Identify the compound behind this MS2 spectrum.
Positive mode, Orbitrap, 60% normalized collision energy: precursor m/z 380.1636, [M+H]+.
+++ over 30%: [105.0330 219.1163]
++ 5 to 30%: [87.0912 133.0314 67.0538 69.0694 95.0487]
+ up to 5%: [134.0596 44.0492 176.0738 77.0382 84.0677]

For [M+H]+ the neutral molecule weighs 380.1636 - 1.0073 = 379.1563.
Formula: C18H25N3O4S, -0.7 ppm, RDBE 8 (one of 47 candidates at 5 ppm).
Fragment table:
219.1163 C9H19N2O2S+, loss of C9H7NO2
134.0596 C8H8NO+, loss of C10H18N2O3S
133.0314 C5H9O2S+, loss of C13H17N3O2
105.0330 C7H5O+, loss of C11H21N3O3S; benzoyl
95.0487 C6H7O+, loss of C12H19N3O3S
87.0912 C4H11N2+, loss of C14H15NO4S
69.0694 C5H9+, loss of C13H17N3O4S
67.0538 C5H7+, loss of C13H19N3O4S
44.0492 C2H6N+, loss of C16H20N2O4S
Interpreted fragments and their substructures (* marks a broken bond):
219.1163 *N1CCN(C2CCS(=O)(=O)CC2)CC1
134.0596 *CNC(=O)c1ccccc1
133.0314 *C1CCS(=O)(=O)CC1
105.0330 *C(=O)c1ccccc1
We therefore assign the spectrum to O=C(NCC(=O)N1CCN(C2CCS(=O)(=O)CC2)CC1)c1ccccc1, a compound of formula C18H25N3O4S.
